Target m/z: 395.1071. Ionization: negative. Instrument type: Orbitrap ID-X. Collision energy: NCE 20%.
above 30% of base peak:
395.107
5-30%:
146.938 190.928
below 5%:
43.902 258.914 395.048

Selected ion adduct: [M-H]-. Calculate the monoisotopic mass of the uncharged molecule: 396.1144. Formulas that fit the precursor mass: C21H20N2O4S (0.0 ppm), C12H22FN6O4PS (-0.3 ppm), C18H18F6O3 (-4.1 ppm); 93 CHNOPSFCl formulas within 5 ppm. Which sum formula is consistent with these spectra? C21H20N2O4S.
